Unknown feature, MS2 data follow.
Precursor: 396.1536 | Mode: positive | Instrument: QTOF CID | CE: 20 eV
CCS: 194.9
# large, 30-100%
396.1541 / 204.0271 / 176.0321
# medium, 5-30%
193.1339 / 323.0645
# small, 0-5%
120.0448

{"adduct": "[M+H]+", "formula": "C19H20F3N3O3", "groups": "amide; benzene ring; pyridine; trifluoromethyl", "smiles": "CCN(CC)C(=O)c1ccc(NC(=O)COc2cccc(C(F)(F)F)n2)cc1"}
